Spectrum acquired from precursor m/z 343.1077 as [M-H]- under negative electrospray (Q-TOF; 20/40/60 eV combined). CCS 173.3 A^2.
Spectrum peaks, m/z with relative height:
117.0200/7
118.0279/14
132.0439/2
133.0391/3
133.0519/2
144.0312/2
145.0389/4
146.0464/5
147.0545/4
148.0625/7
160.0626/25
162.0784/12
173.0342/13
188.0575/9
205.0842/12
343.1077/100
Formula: C16H17ClN6O
Groups: amide; aniline nitrogen; benzene ring; imidazole; pyrimidine; aryl chloride
Smiles: N(C)(CC(=O)NCCc1ccc(Cl)cc1)c1ncnc2nc[nH]c12
